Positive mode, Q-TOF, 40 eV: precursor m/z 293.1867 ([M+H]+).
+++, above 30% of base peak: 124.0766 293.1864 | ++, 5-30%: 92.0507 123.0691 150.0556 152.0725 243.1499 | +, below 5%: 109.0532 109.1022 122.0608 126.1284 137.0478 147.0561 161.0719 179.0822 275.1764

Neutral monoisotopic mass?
292.1787
Looking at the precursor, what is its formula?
C16H25N2O3+
Annotate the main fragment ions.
152.0725 C8H10NO2+, 150.0556 C8H8NO2+, 124.0766 C7H10NO+
Which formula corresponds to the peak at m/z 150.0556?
C8H8NO2+
The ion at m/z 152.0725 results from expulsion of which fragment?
C8H15NO
Deduce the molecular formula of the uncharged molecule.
C16H24N2O3
Rings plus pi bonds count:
6
Which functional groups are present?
amide, alcohol, methoxy, pyridine
Suggested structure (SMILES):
COc1cc(C(=O)N2CCC(O)CC(C)(C)C2)cc(C)n1
